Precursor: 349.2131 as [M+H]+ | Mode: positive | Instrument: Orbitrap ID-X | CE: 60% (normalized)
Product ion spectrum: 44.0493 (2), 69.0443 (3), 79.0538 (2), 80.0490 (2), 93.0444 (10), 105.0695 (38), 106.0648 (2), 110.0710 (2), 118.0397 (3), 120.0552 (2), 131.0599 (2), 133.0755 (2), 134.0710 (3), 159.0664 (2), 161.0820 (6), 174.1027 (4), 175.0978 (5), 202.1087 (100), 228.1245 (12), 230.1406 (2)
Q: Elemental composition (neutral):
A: C20H24N6
Q: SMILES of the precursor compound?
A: Cc1nc(N2CCN(CCc3ccccc3)CC2)cc(-n2cccn2)n1
